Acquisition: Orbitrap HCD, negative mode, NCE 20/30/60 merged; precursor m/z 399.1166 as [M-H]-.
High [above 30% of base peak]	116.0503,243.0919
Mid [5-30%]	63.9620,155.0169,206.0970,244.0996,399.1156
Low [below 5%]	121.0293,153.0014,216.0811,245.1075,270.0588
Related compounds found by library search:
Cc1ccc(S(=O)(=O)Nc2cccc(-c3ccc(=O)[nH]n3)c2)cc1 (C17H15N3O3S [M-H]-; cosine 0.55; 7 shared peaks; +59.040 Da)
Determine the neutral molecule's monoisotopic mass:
400.1245
Provide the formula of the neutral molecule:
C24H20N2O2S
What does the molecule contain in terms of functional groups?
sulfonamide, benzene ring, indole
What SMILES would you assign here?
O=S(=O)(Cc1ccccc1)N1C=Cc2ccccc2C1c1c[nH]c2ccccc12
Title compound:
IBR2
